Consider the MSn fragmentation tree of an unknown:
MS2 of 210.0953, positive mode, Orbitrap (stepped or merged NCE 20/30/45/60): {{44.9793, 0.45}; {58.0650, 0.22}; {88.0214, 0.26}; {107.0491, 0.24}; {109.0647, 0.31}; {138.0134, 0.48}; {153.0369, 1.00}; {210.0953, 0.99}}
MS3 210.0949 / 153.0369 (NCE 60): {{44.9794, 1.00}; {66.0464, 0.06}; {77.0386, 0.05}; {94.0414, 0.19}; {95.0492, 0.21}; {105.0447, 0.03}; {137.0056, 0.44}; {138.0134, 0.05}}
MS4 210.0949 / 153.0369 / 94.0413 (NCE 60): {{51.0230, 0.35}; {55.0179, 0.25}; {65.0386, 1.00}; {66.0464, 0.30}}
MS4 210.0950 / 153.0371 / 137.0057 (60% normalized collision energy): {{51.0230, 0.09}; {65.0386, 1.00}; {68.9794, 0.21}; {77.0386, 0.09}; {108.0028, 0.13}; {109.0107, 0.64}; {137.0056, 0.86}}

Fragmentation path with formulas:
C11H16NOS+, minus C3H7N gives C8H9OS+, minus C2H3S gives C6H6O+
C11H16NOS+, minus C3H7N gives C8H9OS+, minus CH4 gives C7H5OS+
Question: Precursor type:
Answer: [M+H]+
Question: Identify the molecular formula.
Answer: C11H15NOS
Question: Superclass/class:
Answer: Organoheterocyclic compounds > Benzothiazepines
Question: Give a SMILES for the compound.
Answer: COc1ccc2c(c1)CN(C)CCS2
